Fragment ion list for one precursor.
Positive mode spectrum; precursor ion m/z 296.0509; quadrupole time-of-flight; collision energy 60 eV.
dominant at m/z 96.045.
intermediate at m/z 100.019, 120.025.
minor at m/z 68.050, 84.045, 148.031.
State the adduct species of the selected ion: [M+H]+
Monoisotopic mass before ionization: 295.0427
What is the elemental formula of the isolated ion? C12H11FN3O3S+
Note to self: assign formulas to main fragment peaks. 120.025 C7H3FN+; 84.045 C4H6NO+
Looking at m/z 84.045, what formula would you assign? C4H6NO+
m/z 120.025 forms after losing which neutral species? C5H8N2O3S
Suggest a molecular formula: C12H10FN3O3S
RDBE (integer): 9
Does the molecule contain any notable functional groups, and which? nitrile; sulfonamide; benzene ring; aryl fluoride
2D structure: Cc1cnc(CNS(=O)(=O)c2cccc(F)c2C#N)o1
